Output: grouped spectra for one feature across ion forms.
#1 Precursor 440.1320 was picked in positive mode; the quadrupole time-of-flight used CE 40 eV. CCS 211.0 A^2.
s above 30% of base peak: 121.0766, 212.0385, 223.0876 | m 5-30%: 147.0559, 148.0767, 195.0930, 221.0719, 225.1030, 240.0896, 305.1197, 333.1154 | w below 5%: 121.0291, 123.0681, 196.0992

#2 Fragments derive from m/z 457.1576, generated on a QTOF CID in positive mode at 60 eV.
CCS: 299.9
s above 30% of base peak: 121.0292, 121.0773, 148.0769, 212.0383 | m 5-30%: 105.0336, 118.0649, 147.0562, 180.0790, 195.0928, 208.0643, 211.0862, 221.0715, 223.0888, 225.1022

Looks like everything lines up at 439.1247 from 440.1320 as [M+H]+, 439.1238 from 457.1576 as [M+NH4]+ neutral.
Formula	C19H25N3O5S2
Fragments	from the [M+H]+ precursor, 225.1030 C14H13N2O+, 223.0876 C14H11N2O+, 212.0385 C9H10NO3S+, 147.0559 C8H7N2O+, 121.0766 C7H9N2+
Smiles	CCCS(=O)(=O)Nc1cccc(NC(=O)c2ccc(S(=O)(=O)NCC)cc2)c1C
